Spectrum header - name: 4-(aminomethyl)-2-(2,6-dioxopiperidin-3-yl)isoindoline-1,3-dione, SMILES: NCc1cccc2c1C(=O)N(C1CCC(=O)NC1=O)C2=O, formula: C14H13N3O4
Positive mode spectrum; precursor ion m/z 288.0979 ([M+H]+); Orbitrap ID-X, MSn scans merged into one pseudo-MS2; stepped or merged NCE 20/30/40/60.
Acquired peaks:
271.071 999
178.050 586
89.038 573
288.098 560
162.055 423
177.066 198
198.055 137
160.050 99
